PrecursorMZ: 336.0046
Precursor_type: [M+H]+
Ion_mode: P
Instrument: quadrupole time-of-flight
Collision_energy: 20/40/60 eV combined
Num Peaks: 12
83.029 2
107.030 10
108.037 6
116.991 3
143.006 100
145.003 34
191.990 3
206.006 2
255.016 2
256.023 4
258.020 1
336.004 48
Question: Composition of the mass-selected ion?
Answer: C11H12ClFN3O2S2+
Question: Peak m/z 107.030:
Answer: C7H4F+
Question: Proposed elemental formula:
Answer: C11H11ClFN3O2S2
Question: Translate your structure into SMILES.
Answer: CN(Cc1c(F)cccc1Cl)c1ncc(S(N)(=O)=O)s1
Question: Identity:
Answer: 2-{[(2-chloro-6-fluorophenyl)methyl](methyl)amino}-1,3-thiazole-5-sulfonamide
